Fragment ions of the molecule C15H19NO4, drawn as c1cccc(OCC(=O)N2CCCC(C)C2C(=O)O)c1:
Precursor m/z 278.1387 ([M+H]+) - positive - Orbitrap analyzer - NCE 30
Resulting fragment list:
# m/z, rel. int., annotation
232.133, 100, C14H18NO2+
204.138, 88, C13H18NO+
107.049, 69, C7H7O+
98.096, 56, C6H12N+
156.102, 22, C8H14NO2+
139.099, 20, C8H13NO+
110.096, 16, C7H12N+
128.107, 12, C7H14NO+
79.054, 9, C6H7+
95.049, 5, C6H7O+
144.102, 4, C7H14NO2+
97.089, 4, C6H11N+
